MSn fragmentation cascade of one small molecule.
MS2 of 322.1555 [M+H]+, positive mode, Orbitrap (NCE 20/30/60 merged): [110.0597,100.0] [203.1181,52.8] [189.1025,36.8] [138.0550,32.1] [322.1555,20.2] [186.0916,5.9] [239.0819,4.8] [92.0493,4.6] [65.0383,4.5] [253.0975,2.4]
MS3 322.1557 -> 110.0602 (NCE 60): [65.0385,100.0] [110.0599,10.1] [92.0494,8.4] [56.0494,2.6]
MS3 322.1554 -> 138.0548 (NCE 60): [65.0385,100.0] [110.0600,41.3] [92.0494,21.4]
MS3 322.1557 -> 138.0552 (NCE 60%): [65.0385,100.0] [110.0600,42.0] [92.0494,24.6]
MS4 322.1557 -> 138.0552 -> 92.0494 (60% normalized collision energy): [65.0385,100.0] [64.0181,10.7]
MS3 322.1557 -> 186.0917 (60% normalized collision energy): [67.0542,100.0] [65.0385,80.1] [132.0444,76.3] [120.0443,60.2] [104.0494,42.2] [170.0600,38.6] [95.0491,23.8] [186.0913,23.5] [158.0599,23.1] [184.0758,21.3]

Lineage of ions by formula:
C19H20N3O2+ -(C13H12N2O)-> C6H8NO+
C19H20N3O2+ -(C7H8N2O)-> C12H12NO+
Formula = C19H19N3O2
Smiles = Cc1ccc(C(=O)N2CCCCC2c2nc3ccccc3o2)nc1
Name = 2-[1-(5-methylpyridine-2-carbonyl)piperidin-2-yl]-1,3-benzoxazole
